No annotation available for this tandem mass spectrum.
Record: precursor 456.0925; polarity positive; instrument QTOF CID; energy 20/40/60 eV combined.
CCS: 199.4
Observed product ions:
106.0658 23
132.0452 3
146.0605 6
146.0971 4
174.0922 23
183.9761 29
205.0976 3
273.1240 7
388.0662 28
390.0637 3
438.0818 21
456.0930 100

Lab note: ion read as [M+H]+, so M = 456.0925 - 1.0073 = 455.0852 Da.
The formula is C22H22BrN3O3 (+1.7 ppm, RDBE 13).
MS2 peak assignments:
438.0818 C22H21BrN3O2+, loss of water (H2O)
388.0662 C18H19BrN3O2+, loss of C4H4O
183.9761 C7H7BrN+, loss of C15H16N2O3
174.0922 C11H12NO+, loss of C11H11BrN2O2
106.0658 C7H8N+, loss of C15H15BrN2O3
Formula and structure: C22H22BrN3O3; O=C(NCc1cccc(NC(=O)C2CC2)c1)C1CC(=O)N(c2ccc(Br)cc2)C1
Spatial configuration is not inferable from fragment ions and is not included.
